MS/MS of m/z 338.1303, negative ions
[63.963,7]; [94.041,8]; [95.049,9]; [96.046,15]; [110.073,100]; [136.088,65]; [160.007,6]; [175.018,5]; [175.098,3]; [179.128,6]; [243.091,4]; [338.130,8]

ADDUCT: [M-H]-
NEUTRAL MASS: 339.1365
FORMULA: C14H21N5O3S
FRAGMENTS: 136.088 C7H10N3-; 110.073 C5H8N3-; 96.046 C5H6NO-; 94.041 C4H4N3-; 63.963 O2S-
SMILES: Cc1noc(C)c1S(=O)(=O)NC1CCCn2nc(C(C)C)nc21
INSTRUMENT: Bruker timsTOF Pro 2
COLLISION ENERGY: 40 eV
CCS: 176.7
